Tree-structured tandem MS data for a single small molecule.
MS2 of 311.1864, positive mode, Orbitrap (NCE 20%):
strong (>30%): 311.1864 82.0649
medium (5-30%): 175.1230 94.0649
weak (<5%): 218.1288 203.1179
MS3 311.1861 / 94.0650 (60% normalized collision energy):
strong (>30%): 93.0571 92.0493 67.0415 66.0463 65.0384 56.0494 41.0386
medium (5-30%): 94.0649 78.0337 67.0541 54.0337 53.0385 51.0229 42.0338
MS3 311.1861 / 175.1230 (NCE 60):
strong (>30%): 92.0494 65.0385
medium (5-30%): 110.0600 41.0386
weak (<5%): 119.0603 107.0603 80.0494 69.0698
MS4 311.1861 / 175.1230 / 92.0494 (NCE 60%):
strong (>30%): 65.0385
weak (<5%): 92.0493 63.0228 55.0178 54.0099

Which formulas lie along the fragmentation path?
C18H23N4O+, minus C12H15N3O gives C6H8N+
C18H23N4O+, minus C7H8N2O gives C11H15N2+, minus C5H9N gives C6H6N+
1. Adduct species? [M+H]+
2. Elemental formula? C18H22N4O
3. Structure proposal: O=c1ccc(C2CC2)nn1C1CCN(Cc2cccnc2)CC1
